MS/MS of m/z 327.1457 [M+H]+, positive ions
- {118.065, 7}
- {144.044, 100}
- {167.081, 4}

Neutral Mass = 326.1379
Candidate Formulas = C10H18N10OS (-0.5 ppm), C9H20ClFN8O2 (+0.8 ppm), C11H24Cl2N6O (-1.4 ppm), C17H18N4O3 (+1.6 ppm), C15H20F2N4S (+2.3 ppm); 22 CHNOPSFCl formulas within 5 ppm
Formula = C17H18N4O3
Fragments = 167.081 C8H11N2O2+, 144.044 C9H6NO+, 118.065 C8H8N+
Smiles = O=C1NC(=O)C2(CCCCC2NC(=O)c2cc3ccccc3[nH]2)N1
Instrument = Orbitrap ID-X
Collision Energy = NCE 30
